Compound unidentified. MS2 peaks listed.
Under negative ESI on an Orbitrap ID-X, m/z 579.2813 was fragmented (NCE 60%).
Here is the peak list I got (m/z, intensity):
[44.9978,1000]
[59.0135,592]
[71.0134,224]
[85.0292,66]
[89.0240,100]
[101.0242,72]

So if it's [M+HCOO]-, the molecule itself is 579.2813 - 44.9982 = 534.2831 Da.
We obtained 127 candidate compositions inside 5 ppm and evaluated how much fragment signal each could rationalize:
C32H45Cl2FO -0.1 ppm, 100%
C24H39N8O4P -0.2 ppm, 100%
C29H42O9 +0.4 ppm, 100%
C30H46O4S2 -1.2 ppm, 100%
Coverage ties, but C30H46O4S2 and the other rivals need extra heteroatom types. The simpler C29H42O9 is right (+0.4 ppm; RDBE 9).
Diagnostic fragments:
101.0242 C4H5O3-, loss of C26H38O8
89.0240 C3H5O3-, loss of C27H38O8
85.0292 C4H5O2-, loss of C26H38O9
71.0134 C3H3O2-, loss of C27H40O9
59.0135 C2H3O2-, loss of C28H40O9; acetate or sugar cross-ring ion
44.9978 CHO2-, loss of C29H42O9
Correct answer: CC12CCC(OC3OC(CO)C(O)C(O)C3O)CC1=CCC1C2CCC2(C)C(C3=CC(=O)OC3)CCC12O with formula C29H42O9
